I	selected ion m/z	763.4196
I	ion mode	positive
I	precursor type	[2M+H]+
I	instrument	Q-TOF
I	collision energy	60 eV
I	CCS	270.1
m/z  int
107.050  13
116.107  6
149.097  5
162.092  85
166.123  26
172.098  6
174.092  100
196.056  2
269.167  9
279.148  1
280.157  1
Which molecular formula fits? C22H27N3O3. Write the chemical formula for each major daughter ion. 269.167 C17H21N2O+, 174.092 C11H12NO+, 166.123 C10H16NO+, 162.092 C10H12NO+, 107.050 C7H7O+. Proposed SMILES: CC(CCc1ccc(O)cc1)NC(=O)NCc1ccc(N2CCCC2=O)cc1.
